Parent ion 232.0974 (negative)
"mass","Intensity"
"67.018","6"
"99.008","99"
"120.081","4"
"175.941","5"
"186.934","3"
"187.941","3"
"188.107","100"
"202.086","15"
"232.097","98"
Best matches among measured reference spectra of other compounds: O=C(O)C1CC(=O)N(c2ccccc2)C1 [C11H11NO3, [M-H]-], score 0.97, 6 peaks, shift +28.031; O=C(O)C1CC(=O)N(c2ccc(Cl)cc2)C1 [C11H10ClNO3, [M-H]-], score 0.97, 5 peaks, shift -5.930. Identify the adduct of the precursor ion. [M-H]-. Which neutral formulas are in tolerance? C11H17F2NS (-1.3 ppm), C13H15NO3 (-2.2 ppm), C6H12FN7O2 (+4.4 ppm); 6 CHNOPSFCl formulas within 5 ppm. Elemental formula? C13H15NO3. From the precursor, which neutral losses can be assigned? CH2O (formaldehyde) to 202.086; CO2 (carbon dioxide) to 188.107. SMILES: Cc1cccc(N2CC(C(=O)O)CC2=O)c1C. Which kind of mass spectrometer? Orbitrap ID-X. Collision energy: NCE 20.
